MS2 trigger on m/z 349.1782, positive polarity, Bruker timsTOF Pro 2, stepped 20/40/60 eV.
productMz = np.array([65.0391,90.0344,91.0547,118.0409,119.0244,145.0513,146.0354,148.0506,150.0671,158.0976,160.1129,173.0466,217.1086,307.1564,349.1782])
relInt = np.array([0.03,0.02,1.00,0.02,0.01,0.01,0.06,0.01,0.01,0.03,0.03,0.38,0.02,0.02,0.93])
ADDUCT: [M+H]+
NEUTRAL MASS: 348.1699
PRECURSOR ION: C19H21N6O+
FRAGMENTS: 173.0466 C8H5N4O+, 160.1129 C11H14N+, 91.0547 C7H7+, 65.0391 C5H5+
DIAGNOSTIC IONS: 91.0547 = benzyl/tropylium
FORMULA: C19H20N6O
RDBE: 13
GROUPS: amide; tertiary amine; benzene ring; pyridine; pyrrolidine
SMILES: n1cncn1-c1ncccc1C(=O)NC1CCN(Cc2ccccc2)C1
